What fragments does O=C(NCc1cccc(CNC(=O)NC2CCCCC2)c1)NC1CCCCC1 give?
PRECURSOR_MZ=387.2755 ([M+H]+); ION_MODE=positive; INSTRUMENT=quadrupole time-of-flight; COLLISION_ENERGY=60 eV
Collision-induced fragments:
81.070	14	C6H9+
91.054	16	C7H7+
93.071	14	C7H9+
98.096	39	C6H12N+
103.054	14	C8H7+
120.082	100	C8H10N+
146.061	12	C9H8NO+
163.089	22	C9H11N2O+
CCS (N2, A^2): 197.6
